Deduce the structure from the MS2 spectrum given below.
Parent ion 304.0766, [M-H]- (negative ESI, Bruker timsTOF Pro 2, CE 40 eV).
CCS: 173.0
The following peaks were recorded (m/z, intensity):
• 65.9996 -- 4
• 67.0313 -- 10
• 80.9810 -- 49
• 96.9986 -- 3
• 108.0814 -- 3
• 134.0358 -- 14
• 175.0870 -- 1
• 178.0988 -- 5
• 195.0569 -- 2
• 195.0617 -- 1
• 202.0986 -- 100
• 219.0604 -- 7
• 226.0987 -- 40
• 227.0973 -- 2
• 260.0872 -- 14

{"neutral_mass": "305.0834", "precursor_ion": "C14H14N3O3S-", "fragments": "260.0872 C13H14N3OS-; 178.0988 C9H12N3O-; 134.0358 C6H4N3O-; 80.9810 C4HS-; 67.0313 C3H3N2-", "neutral_losses": "CO2 (carbon dioxide) to 260.0872", "formula": "C14H15N3O3S", "rdbe": "9", "groups": "carboxylic acid; amide; thiophene; pyrazole", "smiles": "O=C(O)c1csc(NC(=O)c2ccnn2C2CCCC2)c1"}
